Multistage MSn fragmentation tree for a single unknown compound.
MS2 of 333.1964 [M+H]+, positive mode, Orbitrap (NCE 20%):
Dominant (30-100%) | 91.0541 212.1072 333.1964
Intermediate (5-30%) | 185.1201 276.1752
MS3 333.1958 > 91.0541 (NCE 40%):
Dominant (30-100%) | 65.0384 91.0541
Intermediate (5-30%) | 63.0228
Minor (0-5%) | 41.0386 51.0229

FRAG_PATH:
C22H25N2O+ -(C15H18N2O)-> C7H7+
Question: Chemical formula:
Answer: C22H24N2O
Question: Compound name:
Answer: N-benzyl-5-(3,4-dimethylphenyl)-N,2-dimethyl-1H-pyrrole-3-carboxamide
Question: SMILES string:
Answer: Cc1ccc(-c2cc(C(=O)N(C)Cc3ccccc3)c(C)[nH]2)cc1C
